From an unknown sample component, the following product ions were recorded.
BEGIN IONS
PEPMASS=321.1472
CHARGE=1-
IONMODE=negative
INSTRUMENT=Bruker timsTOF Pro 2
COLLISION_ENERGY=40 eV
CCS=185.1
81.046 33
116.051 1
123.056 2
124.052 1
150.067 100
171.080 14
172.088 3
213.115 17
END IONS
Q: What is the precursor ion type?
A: [M-H]-
Q: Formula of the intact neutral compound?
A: C17H18N6O
Q: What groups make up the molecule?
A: amide, benzene ring, pyrazole
Q: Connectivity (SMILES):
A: Cc1cc(C(=O)N2CCn3c(Cc4ccccc4)nnc3C2)[nH]n1
Q: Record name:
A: 5-{3-benzyl-5H,6H,7H,8H-[1,2,4]triazolo[4,3-a]pyrazine-7-carbonyl}-3-methyl-1H-pyrazole
